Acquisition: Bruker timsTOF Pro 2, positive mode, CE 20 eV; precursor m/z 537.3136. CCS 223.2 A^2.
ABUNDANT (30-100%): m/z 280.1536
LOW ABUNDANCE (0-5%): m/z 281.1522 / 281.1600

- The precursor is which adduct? [2M+Na]+
- Monoisotopic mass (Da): 257.1627
- What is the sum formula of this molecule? C13H23NO4
